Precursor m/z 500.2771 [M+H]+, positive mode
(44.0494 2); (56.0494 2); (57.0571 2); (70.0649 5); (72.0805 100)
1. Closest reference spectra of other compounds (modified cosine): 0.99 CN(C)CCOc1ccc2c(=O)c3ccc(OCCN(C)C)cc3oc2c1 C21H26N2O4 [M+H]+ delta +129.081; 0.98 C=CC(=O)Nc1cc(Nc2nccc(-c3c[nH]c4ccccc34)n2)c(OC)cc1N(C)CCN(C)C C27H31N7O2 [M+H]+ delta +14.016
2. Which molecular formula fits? C28H33N7O2
3. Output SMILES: C=CC(=O)Nc1cc(Nc2nccc(-c3cn(C)c4ccccc34)n2)c(OC)cc1N(C)CCN(C)C
4. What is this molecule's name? osimertinib
5. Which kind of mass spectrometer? Orbitrap ID-X
6. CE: 60% (normalized)
